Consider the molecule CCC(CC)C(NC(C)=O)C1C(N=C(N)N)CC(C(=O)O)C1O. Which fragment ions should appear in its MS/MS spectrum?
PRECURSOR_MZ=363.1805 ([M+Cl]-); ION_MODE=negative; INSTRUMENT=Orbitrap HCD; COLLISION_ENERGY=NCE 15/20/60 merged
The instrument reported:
mz,intensity,formula
327.202,100,C15H27N4O4-
58.029,19,C2H4NO-
83.050,15,C5H7O-
285.181,5,
165.128,4,C11H17O-
65.039,4,
363.178,4,
147.117,4,
268.154,3,C14H22NO4-
41.998,3,CNO-
250.154,2,C13H20N3O2-
140.108,2,C8H14NO-
